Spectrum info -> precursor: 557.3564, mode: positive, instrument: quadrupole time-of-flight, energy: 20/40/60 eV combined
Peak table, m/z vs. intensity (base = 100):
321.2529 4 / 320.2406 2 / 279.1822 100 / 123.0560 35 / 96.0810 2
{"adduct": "[2M+H]+", "formula": "C14H22N4O2", "smiles": "Cc1nn(C)cc1C(=O)N1CCOC2CCN(C)CC21"}
